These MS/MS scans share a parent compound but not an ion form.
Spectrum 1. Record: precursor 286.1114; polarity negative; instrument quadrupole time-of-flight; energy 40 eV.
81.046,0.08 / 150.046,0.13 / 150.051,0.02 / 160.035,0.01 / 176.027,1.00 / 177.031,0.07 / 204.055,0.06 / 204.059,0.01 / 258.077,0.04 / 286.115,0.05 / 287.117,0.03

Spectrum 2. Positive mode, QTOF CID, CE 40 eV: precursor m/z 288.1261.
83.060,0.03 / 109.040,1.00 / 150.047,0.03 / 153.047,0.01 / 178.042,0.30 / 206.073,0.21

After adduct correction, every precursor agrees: 287.1187 from 286.1114 as [M-H]-, 287.1188 from 288.1261 as [M+H]+.
1. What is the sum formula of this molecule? C14H14FN5O
2. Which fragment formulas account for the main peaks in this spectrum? from the [M+H]+ precursor, 206.073 C10H9FN3O+, 178.042 C8H5FN3O+, 109.040 C5H5N2O+, 83.060 C4H7N2+
3. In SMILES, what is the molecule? CCn1c(NC(=O)c2ccnn2C)nc2cc(F)ccc21
4. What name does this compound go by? N-(1-ethyl-5-fluoro-1H-1,3-benzodiazol-2-yl)-1-methyl-1H-pyrazole-5-carboxamide
